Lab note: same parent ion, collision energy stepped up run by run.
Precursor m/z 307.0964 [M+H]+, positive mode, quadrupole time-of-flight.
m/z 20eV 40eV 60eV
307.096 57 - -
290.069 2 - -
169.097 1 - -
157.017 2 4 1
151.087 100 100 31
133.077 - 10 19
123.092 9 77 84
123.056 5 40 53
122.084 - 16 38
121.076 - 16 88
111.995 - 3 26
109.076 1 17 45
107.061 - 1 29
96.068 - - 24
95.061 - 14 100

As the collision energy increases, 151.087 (C8H11N2O+) gives way to 95.061 (C5H7N2+) as the dominant ion.
1. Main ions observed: 151.087 C8H11N2O+, 133.077 C8H9N2+, 123.092 C7H11N2+, 123.056 C6H7N2O+, 121.076 C7H9N2+, 111.995 C5H3ClN+, 109.076 C6H9N2+, 107.061 C6H7N2+
2. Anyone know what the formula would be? C14H15ClN4O2
3. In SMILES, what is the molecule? Cc1c[nH]c(C2(NC(=O)c3ccncc3Cl)CCOC2)n1
